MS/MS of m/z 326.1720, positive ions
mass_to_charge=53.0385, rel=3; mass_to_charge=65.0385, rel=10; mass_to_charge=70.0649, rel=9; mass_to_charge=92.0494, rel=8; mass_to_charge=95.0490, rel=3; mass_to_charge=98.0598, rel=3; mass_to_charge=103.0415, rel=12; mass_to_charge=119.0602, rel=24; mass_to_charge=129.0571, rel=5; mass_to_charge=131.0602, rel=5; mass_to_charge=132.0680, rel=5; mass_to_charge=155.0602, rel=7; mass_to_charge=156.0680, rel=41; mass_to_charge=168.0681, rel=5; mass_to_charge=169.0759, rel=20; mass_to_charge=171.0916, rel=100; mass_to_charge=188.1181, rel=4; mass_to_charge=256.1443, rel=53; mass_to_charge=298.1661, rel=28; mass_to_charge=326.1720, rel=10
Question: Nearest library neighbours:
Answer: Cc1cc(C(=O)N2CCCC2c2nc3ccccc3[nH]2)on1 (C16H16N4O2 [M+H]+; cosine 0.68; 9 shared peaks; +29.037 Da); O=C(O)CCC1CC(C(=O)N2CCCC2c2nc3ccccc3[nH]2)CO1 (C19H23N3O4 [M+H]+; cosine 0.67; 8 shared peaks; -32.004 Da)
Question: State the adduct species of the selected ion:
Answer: [M+H]+
Question: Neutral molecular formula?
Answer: C16H19N7O
Question: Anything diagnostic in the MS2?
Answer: 70.0649 = pyrrolinium (proline/pyrrolidine immonium)
Question: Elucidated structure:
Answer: C(CC(=O)N1CCCC1c1nc2ccccc2[nH]1)Cn1cnnn1
Question: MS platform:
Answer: Orbitrap ID-X, MSn scans merged into one pseudo-MS2
Question: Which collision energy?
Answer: stepped or merged NCE 20/30/40/60
